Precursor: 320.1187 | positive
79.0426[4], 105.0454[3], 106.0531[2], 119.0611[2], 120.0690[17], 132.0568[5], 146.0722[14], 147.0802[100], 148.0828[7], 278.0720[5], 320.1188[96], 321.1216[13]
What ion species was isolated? [M+H]+
Candidate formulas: C8H23Cl2N7S (+0.5 ppm), C14H17N5O2S (+3.5 ppm), C10H22FNO7S (+4.1 ppm); 52 CHNOPSFCl formulas within 10 ppm
What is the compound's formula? C14H17N5O2S
Determine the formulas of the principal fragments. 278.0720 C11H12N5O2S+; 146.0722 C8H8N3+; 132.0568 C7H6N3+
2D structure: Cc1nc2cc(NS(=O)(=O)c3cnn(C(C)C)c3)ccc2[nH]1
Which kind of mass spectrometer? Bruker timsTOF Pro 2
Collision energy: stepped 20/40/60 eV
CCS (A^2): 183.4
